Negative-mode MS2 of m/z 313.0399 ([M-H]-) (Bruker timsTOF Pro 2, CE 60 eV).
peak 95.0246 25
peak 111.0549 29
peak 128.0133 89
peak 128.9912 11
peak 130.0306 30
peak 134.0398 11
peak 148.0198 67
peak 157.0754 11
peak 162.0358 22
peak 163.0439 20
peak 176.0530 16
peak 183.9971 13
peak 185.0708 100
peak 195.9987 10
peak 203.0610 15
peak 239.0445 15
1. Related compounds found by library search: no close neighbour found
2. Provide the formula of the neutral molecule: C13H12ClFN2O4
3. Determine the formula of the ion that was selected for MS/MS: C13H11ClFN2O4-
4. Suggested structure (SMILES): c1cc(C(=O)N2CCN(C(=O)C(=O)O)CC2)cc(Cl)c1F
